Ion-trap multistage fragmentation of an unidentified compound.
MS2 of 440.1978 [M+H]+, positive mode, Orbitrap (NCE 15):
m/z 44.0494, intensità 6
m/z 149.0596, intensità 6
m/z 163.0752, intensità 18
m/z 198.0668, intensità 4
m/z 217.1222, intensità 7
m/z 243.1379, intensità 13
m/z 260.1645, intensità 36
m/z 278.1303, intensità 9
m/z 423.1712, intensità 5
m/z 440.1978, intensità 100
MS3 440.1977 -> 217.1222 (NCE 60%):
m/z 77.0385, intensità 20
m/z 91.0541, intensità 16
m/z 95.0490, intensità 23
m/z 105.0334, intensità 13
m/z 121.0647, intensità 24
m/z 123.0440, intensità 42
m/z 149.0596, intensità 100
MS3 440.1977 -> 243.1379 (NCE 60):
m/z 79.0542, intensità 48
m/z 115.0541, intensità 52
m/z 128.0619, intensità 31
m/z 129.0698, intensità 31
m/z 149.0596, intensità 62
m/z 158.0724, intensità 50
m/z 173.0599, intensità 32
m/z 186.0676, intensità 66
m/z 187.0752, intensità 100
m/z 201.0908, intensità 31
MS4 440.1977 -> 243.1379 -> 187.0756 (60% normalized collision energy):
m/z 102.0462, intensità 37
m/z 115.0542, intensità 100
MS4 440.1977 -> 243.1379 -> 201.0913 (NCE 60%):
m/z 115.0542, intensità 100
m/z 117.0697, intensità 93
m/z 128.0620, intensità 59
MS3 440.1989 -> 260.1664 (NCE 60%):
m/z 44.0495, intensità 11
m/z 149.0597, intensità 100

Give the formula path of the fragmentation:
C24H27FN3O4+ -(C10H10FN3O2)-> C14H17O2+
C24H27FN3O4+ -(C8H8FN3O2)-> C16H19O2+ -(C4H8)-> C12H11O2+
C24H27FN3O4+ -(C8H8FN3O2)-> C16H19O2+ -(C3H6)-> C13H13O2+
{"formula": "C24H26FN3O4", "smiles": "CC1c2cc3c(cc2C2(CCCC2)CN1C(=O)Nc1ccc(F)c(C(N)=O)c1)OCCO3"}
